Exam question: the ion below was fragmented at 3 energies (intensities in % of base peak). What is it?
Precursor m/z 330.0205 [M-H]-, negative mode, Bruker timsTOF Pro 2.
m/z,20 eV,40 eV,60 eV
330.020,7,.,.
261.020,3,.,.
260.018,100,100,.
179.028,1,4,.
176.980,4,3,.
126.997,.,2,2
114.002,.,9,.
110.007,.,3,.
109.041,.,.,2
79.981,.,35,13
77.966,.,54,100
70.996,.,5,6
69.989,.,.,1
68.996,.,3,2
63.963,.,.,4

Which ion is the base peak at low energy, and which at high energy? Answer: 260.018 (C8H10N3O3S2-) and 77.966 (NO2S-), respectively.
FRAGMENTS	260.018 C8H10N3O3S2-, 79.981 H2NO2S-, 77.966 NO2S-
FORMULA	C9H12F3N3O3S2
SMILES	Cc1nc(N2CCC(O)(C(F)(F)F)C2)sc1S(N)(=O)=O
